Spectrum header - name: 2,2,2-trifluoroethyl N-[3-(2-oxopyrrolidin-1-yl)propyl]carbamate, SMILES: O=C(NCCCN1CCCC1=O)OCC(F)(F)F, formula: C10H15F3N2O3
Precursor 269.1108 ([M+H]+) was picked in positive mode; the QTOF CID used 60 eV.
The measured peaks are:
68.0499 -- 8
69.0339 -- 30
70.0654 -- 74
80.0494 -- 3
83.0106 -- 24
92.0305 -- 5
98.0604 -- 100
126.0915 -- 6
Ion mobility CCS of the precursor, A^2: 153.6
